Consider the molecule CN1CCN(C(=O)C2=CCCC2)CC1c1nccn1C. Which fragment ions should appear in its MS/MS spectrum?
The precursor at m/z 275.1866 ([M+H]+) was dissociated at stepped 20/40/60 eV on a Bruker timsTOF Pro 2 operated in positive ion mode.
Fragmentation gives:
s (above 30% of base peak): [83.060 [C4H7N2+] / 95.050 [C6H7O+] / 193.134 [C11H17N2O+] / 275.187 [C15H23N4O+]]
m (5-30%): [67.054 [C5H7+] / 98.084 [C5H10N2+] / 99.092 [C5H11N2+]]
w (below 5%): [97.076 [C5H9N2+]]
CCS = 162.3
